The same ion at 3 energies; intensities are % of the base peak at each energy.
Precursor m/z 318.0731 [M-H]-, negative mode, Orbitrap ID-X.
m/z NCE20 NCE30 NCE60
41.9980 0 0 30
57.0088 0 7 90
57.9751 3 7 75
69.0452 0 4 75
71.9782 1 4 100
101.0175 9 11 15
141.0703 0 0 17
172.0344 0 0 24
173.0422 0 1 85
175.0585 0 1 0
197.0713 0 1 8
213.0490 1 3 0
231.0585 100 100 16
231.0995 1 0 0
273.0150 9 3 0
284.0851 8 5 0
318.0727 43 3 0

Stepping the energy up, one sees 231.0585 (C12H11N2OS-) lose its lead to 71.9782 (CN2S-).
{"fragments": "231.0585 C12H11N2OS-, 173.0422 C11H9S-, 172.0344 C11H8S-, 101.0175 C3H5N2S-, 71.9782 CN2S-, 57.9751 CNS-, 57.0088 CHN2O-, 41.9980 CNO-", "formula": "C15H17N3OS2", "smiles": "CCNC(=S)NNC(=O)c1csc(C)c1-c1ccccc1"}
